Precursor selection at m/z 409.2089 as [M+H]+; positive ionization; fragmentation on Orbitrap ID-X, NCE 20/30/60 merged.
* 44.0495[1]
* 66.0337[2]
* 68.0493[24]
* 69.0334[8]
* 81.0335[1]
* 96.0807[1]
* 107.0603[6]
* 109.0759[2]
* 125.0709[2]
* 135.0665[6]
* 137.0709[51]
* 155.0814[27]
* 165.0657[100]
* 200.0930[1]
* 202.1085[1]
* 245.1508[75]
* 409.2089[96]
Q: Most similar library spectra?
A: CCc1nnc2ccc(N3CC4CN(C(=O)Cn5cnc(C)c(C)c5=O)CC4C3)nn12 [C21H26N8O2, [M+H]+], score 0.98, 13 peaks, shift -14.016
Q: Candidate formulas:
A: C17H28ClF3N6 (0.0 ppm), C20H24N8O2 (-1.5 ppm), C13H29N8O5P (+4.3 ppm); 54 CHNOPSFCl formulas within 5 ppm
Q: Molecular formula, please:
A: C20H24N8O2
Q: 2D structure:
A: Cc1ncn(CC(=O)N2CC3CN(c4ncnc5c4ncn5C)CC3C2)c(=O)c1C
